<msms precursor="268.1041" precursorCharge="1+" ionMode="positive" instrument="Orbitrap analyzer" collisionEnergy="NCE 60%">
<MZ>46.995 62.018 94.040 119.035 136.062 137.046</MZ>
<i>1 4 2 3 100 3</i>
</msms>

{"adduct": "[M+H]+", "candidate_formulas": "C10H13N5O4 (+0.3 ppm), C8H15F2N5OS (+1.1 ppm), C10H19ClFN3S (-1.5 ppm); 7 CHNOPSFCl formulas within 5 ppm", "formula": "C10H13N5O4", "neutral_losses": "C5H8O4 (an anhydropentose) to 136.062", "diagnostic_ions": "136.062 = protonated adenine", "class": "Nucleosides, nucleotides, and analogues > Purine nucleosides", "np_class": "Carbohydrates; Nucleosides", "smiles": "Nc1ncnc2c1ncn2C1OC(CO)C(O)C1O"}
